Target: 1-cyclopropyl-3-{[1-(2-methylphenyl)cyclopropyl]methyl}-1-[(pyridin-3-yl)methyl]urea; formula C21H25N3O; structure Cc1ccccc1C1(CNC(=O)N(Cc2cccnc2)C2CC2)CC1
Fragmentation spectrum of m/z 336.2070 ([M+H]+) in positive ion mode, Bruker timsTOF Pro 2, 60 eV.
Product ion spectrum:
productMz 80.050 | intensity 19 | id C5H6N+; productMz 91.055 | intensity 31 | id C7H7+; productMz 92.050 | intensity 90 | id C6H6N+; productMz 93.058 | intensity 100 | id C6H7N+; productMz 94.065 | intensity 50 | id C6H8N+; productMz 105.071 | intensity 17 | id C8H9+; productMz 106.066 | intensity 25; productMz 107.061 | intensity 14 | id C6H7N2+; productMz 107.074 | intensity 11; productMz 115.055 | intensity 66 | id C9H7+; productMz 119.061 | intensity 31 | id C7H7N2+; productMz 120.082 | intensity 12; productMz 129.071 | intensity 13 | id C10H9+; productMz 130.066 | intensity 23 | id C9H8N+; productMz 132.081 | intensity 15 | id C9H10N+
